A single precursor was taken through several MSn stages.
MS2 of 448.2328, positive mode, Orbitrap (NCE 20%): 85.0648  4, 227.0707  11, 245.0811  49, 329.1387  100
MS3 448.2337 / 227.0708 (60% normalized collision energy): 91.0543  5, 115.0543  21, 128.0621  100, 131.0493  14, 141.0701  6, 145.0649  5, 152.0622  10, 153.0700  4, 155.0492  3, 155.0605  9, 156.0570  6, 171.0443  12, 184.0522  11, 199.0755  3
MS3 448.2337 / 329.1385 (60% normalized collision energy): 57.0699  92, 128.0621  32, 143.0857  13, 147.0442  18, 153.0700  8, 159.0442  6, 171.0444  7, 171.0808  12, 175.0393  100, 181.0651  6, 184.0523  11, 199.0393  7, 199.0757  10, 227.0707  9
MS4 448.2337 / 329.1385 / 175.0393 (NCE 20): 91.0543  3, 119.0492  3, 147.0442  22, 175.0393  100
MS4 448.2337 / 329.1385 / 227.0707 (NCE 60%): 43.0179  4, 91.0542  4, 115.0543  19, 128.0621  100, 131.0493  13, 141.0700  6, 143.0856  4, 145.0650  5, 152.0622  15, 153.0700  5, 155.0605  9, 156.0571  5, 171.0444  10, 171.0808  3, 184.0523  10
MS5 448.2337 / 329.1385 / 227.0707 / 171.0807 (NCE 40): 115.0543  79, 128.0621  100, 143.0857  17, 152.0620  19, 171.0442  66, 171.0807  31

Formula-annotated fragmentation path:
C24H34NO7+, minus C10H23NO4 gives C14H11O3+
C24H34NO7+, minus C5H13NO2 gives C19H21O5+, minus C9H14O2 gives C10H7O3+
C24H34NO7+, minus C5H13NO2 gives C19H21O5+, minus C5H10O2 gives C14H11O3+, minus C2O2 gives C12H11O+
Question: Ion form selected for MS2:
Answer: [M+NH4]+
Question: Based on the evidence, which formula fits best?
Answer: C24H30O7
Question: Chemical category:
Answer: Coumarins and derivatives / Pyranocoumarins
Question: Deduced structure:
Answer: CC(C)CC(=O)OC1c2c(ccc3ccc(=O)oc23)OC(C)(C)C1OC(=O)CC(C)C
Question: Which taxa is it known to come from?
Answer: Glehnia littoralis
